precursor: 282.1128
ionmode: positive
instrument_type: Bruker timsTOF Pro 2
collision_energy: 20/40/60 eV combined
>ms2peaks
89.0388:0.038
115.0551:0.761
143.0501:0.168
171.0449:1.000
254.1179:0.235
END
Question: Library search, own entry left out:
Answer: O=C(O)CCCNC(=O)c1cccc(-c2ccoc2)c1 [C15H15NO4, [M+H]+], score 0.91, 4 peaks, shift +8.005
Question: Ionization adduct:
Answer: [M+H-NH3]+
Question: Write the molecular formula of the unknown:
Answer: C17H18N2O3
Question: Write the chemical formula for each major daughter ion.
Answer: 254.1179 C16H16NO2+; 171.0449 C11H7O2+; 143.0501 C10H7O+; 115.0551 C9H7+; 89.0388 C7H5+
Question: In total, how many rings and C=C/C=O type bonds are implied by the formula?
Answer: 10
Question: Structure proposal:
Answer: NC(=O)C1CCCCN1C(=O)c1cccc(-c2ccoc2)c1
Question: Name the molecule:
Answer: 1-[3-(furan-3-yl)benzoyl]piperidine-2-carboxamide
